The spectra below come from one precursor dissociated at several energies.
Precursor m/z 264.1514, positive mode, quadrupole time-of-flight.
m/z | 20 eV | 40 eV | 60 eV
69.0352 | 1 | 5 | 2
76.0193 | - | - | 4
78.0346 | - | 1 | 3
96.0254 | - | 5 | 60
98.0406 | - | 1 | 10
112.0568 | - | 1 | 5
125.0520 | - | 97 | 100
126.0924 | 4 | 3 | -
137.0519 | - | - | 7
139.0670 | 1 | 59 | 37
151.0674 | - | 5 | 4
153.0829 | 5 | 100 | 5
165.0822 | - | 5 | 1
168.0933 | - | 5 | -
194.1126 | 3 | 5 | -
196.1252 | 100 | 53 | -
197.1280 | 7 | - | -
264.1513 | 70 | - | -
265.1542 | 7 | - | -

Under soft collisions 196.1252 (C10H15FN3+) leads; under hard collisions 125.0520 (C6H6FN2+) leads.
adduct	[M+H]+
fragments	196.1252 C10H15FN3+; 153.0829 C8H10FN2+; 139.0670 C7H8FN2+; 125.0520 C6H6FN2+; 98.0406 C5H5FN+; 96.0254 C5H3FN+
formula	C14H18FN3O
name	1-cyclopropanecarbonyl-4-(6-fluoropyridin-2-yl)-1,4-diazepane
smiles	O=C(C1CC1)N1CCCN(c2cccc(F)n2)CC1
